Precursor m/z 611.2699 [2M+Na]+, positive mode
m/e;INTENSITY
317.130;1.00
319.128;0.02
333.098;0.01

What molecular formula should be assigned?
C15H22N2O2S
Instrument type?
Bruker timsTOF Pro 2
CE:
20 eV
Collision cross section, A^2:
239.7
